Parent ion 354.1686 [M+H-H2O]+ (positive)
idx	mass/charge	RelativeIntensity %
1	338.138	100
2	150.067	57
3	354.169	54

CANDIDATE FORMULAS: C15H34NO3PS2 (+0.3 ppm), C14H30FN3O3S2 (+1.7 ppm), C21H25NO5 (-3.7 ppm); 31 CHNOPSFCl formulas within 5 ppm
FORMULA: C21H25NO5
CLASS: Alkaloids and derivatives / Protoberberine alkaloids and derivatives
NAME: Corynoxidine
SMILES: COc1cc2c(cc1OC)C1Cc3ccc(OC)c(OC)c3C[N+]1([O-])CC2
REPORTED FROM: Stephania rotunda, Stephania glabra, Berberis nummularia, Berberis integerrima, among others
INSTRUMENT: Orbitrap ID-X
COLLISION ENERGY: NCE 45
